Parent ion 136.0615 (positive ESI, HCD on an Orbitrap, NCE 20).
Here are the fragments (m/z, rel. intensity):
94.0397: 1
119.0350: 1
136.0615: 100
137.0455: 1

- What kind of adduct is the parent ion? [M+H]+
- Molecule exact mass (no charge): 135.0545
- State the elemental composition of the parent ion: C5H6N5+
- Neutral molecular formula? C5H5N5
- RDBE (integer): 6
- Compound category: Organoheterocyclic compounds > Imidazopyrimidines > Purines and purine derivatives
- What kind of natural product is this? Alkaloids > Pseudoalkaloids
- Which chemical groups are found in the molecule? imidazole, pyrimidine
- Identify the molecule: adenine
- SMILES: Nc1ncnc2nc[nH]c12
- What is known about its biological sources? Homo sapiens, Escherichia coli, Caenorhabditis elegans and others
